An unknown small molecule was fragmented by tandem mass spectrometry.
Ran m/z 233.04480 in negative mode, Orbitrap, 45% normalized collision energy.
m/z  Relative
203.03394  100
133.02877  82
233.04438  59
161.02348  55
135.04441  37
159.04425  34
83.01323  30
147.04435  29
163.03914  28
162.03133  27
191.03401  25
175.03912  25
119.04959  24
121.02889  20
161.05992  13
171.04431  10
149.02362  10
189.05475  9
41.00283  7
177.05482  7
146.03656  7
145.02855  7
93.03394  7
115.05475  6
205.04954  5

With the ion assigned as [M-H]-, the free molecule has mass 233.04480 + 1.0073 = 234.0521.
5 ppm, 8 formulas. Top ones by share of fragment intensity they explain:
C6H11N4O4P +1.2 ppm, 75%
C10H12F2O2S -2.3 ppm, 92%
C12H10O5 -3.2 ppm, 100%
Alternative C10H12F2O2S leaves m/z 171.04431 unexplained; C12H10O5 annotates it as C11H7O2-.
Preferred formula C12H10O5 -- -3.2 ppm, RDBE 8, strongest fragment support.
With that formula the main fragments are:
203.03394 C11H7O4-, loss of formaldehyde (CH2O)
161.02348 C9H5O3-, loss of C3H4O2
159.04425 C10H7O2-, loss of C2H2O3
135.04441 C8H7O2-, loss of C4H2O3
133.02877 C8H5O2-, loss of C4H4O3
Identified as Armillarisin A (C12H10O5); SMILES: CC(=O)c1cc2c(CO)cc(O)cc2oc1=O
How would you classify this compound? Hydroxycoumarins
